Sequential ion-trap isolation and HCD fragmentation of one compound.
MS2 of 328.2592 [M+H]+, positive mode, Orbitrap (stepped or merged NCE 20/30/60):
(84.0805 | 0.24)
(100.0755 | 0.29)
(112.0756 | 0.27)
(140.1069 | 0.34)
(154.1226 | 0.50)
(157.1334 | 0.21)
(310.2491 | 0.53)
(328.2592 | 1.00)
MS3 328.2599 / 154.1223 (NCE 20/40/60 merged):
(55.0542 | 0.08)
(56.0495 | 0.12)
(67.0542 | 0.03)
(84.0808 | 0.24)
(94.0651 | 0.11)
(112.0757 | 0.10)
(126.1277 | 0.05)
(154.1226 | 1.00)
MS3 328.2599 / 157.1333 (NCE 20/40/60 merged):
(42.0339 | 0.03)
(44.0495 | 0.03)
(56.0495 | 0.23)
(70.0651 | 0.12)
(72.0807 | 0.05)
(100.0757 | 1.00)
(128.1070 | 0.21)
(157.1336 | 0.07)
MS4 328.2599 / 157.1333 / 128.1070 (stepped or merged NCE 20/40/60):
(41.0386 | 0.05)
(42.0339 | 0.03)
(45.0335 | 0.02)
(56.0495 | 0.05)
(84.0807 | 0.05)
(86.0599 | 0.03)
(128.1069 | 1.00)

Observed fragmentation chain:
C17H34N3O3+, minus C8H18N2O2 gives C9H16NO+
C17H34N3O3+, minus C9H17NO2 gives C8H17N2O+, minus CH3N gives C7H14NO+
Q: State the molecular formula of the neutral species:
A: C17H33N3O3
Q: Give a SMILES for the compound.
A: CC(C)N1CCC(C(=O)NCC(C)(O)CN2CCOCC2)CC1
